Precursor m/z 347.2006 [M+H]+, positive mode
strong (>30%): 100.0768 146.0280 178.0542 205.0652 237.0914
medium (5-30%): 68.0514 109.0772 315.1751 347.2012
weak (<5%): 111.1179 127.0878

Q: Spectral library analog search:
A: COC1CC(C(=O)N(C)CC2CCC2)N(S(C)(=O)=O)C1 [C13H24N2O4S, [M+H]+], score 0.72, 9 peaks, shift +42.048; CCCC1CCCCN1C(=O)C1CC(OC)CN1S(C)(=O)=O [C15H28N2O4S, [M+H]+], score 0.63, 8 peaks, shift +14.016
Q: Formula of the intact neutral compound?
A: C16H30N2O4S
Q: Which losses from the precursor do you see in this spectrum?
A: CH4O (methanol) to 315.1751
Q: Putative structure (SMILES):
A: O=S(C)(=O)N1CC(OC)CC1C(=O)N(C)C(C)C1CCCCC1
Q: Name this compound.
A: (2R,4S)-N-(1-cyclohexylethyl)-1-methanesulfonyl-4-methoxy-N-methylpyrrolidine-2-carboxamide
Q: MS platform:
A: Bruker timsTOF Pro 2
Q: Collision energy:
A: stepped 20/40/60 eV
Q: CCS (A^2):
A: 181.2
